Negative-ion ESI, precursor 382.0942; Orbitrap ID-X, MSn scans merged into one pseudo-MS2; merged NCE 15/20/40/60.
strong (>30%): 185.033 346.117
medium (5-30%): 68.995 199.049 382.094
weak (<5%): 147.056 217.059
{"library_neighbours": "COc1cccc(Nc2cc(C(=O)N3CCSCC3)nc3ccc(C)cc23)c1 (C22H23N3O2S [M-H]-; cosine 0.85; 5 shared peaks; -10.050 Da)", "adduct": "[M+Cl]-", "candidate_formulas": "C18H16F3N3O (+0.7 ppm), C15H18ClN7O (-3.9 ppm), C8H17F4N9S (-4.5 ppm); 36 CHNOPSFCl formulas within 5 ppm", "formula": "C18H16F3N3O", "fragments": "346.117 C18H15F3N3O-; 199.049 C9H6F3N2-; 185.033 C8H4F3N2-; 68.995 CF3-", "neutral_losses": "ClH (hydrogen chloride) to 346.117", "smiles": "c1cccc2c1nc(C(F)(F)F)n2CC(=O)Nc1cc(C)cc(C)c1"}
